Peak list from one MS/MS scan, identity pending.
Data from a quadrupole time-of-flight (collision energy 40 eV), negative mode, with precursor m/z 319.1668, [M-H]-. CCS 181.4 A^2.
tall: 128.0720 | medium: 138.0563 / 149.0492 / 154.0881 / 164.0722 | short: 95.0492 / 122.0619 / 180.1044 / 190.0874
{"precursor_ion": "C17H23N2O4-", "fragments": "154.0881 C8H12NO2-, 138.0563 C7H8NO2-, 128.0720 C6H10NO2-", "formula": "C17H24N2O4", "smiles": "Cc1cc(C(=O)NC2CC(N(CC(=O)O)CC3CC3)C2)c(C)o1"}
